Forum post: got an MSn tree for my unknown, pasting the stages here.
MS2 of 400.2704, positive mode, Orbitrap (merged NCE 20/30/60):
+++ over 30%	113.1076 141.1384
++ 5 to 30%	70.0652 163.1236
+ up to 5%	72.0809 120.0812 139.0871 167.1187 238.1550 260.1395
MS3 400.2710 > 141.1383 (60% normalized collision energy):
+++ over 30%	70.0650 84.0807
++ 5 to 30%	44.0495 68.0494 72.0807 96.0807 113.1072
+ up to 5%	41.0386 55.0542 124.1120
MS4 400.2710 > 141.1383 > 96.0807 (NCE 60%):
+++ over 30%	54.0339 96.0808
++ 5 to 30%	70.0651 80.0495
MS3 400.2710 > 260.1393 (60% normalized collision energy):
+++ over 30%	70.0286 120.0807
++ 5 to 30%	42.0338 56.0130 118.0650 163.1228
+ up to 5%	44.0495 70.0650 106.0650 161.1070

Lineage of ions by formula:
C22H34N5O2+ -(C14H17N3O2)-> C8H17N2+ -(C2H7N)-> C6H10N+
C22H34N5O2+ -(C8H16N2)-> C14H18N3O2+
Q: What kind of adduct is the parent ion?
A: [M+H]+
Q: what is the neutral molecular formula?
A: C22H33N5O2
Q: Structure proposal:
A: O=C(CCNC(=O)N1CCC(N2CCCC2)C1)N1CCN(c2ccccc2)CC1
